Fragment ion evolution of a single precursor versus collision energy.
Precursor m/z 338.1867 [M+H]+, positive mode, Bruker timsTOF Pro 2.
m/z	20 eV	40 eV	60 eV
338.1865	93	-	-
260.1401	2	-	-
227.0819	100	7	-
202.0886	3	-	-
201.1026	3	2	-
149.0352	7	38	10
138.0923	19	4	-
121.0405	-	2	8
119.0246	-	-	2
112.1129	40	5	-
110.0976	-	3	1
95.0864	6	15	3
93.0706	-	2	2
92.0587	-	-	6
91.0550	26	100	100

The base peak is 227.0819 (C13H11N2O2+) when the collision energy is low and 91.0550 (C7H7+) when it is high.
Question: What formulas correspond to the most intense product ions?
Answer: 227.0819 C13H11N2O2+; 149.0352 C7H5N2O2+; 138.0923 C8H12NO+; 112.1129 C7H14N+; 95.0864 C7H11+; 91.0550 C7H7+
Question: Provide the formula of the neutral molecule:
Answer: C20H23N3O2
Question: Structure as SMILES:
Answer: O=C(Nc1ccnc(OCc2ccccc2)c1)N1CCCC2(CC2)C1
Question: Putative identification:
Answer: N-[2-(benzyloxy)pyridin-4-yl]-5-azaspiro[2.5]octane-5-carboxamide
